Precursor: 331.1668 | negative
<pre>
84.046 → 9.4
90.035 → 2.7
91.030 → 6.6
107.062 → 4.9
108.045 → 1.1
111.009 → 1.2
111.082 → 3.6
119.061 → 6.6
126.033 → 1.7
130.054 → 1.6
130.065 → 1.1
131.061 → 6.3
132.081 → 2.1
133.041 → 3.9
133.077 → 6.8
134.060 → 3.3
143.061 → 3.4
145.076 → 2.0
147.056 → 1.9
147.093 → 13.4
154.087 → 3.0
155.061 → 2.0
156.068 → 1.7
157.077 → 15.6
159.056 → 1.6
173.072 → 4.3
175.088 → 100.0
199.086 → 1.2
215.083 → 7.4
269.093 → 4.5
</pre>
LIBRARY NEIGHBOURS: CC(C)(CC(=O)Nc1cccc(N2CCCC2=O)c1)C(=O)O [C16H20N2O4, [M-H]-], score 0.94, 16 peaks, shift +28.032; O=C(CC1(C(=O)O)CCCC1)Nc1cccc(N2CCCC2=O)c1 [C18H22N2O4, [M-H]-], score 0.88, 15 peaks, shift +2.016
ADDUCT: [M-H]-
CANDIDATE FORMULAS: C13H27F3N2O2S (-1.4 ppm), C18H24N2O4 (+1.4 ppm), C16H21FN6O (-6.1 ppm); 34 CHNOPSFCl formulas within 10 ppm
FORMULA: C18H24N2O4
FRAGMENTS: 215.083 C12H11N2O2-; 175.088 C10H11N2O-; 157.077 C10H9N2-; 147.093 C9H11N2-; 84.046 C4H6NO-
SMILES: CCC(CC)(CC(=O)Nc1cccc(N2CCCC2=O)c1)C(=O)O
INSTRUMENT: Bruker timsTOF Pro 2
COLLISION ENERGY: 60 eV
CCS: 187.1
